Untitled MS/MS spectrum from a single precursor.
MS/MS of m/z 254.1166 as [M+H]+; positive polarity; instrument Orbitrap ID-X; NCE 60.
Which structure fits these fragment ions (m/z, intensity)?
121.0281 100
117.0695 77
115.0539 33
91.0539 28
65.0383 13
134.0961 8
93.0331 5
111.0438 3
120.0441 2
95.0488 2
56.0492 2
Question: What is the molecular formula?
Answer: C16H15NO2
Question: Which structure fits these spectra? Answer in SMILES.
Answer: C1(c2ccccc2O)=NC(Cc2ccccc2)CO1
